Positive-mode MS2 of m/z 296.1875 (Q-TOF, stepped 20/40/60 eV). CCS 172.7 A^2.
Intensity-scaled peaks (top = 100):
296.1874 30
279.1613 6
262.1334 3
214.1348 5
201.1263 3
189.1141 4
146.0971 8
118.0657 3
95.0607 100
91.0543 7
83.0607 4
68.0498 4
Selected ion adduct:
[M+H]+
What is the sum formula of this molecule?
C17H21N5
Any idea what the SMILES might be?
CCc1c(NCc2cn(C)cn2)cnn1-c1ccccc1C
Common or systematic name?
5-ethyl-N-[(1-methyl-1H-imidazol-4-yl)methyl]-1-(2-methylphenyl)-1H-pyrazol-4-amine
